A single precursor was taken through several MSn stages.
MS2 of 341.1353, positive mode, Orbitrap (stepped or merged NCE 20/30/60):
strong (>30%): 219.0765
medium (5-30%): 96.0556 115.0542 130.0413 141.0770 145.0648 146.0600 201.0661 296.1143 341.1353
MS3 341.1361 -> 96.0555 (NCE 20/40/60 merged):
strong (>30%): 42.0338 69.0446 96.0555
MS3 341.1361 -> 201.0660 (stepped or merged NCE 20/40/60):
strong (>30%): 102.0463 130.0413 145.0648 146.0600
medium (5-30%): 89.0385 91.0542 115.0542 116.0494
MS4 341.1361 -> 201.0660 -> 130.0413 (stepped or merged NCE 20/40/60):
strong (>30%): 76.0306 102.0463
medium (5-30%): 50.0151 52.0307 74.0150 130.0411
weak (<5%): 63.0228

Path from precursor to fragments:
C16H17N6O3+ -(C12H11N3O3)-> C4H6N3+
C16H17N6O3+ -(C5H8N4O)-> C11H9N2O2+
{"adduct": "[M+H]+", "formula": "C16H16N6O3", "smiles": "COc1cccc(-c2cc(C(=O)Nc3cnn(CC(N)=O)c3)[nH]n2)c1"}
